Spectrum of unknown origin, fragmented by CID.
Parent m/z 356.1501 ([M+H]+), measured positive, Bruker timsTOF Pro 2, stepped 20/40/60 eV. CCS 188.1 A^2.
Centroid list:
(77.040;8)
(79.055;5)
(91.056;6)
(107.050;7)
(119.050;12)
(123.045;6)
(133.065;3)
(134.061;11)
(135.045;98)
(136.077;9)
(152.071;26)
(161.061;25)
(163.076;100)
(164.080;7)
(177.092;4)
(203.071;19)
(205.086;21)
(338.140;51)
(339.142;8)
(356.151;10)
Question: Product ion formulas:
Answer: 338.140 C20H20NO4+, 163.076 C10H11O2+, 135.045 C8H7O2+
Question: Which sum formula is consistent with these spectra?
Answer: C20H21NO5
Question: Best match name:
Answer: 3-{[3-(3,4-dihydro-2H-1,5-benzodioxepin-7-yl)propanamido]methyl}benzoic acid
Question: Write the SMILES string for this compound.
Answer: O=C(CCc1ccc2c(c1)OCCCO2)NCc1cccc(C(=O)O)c1
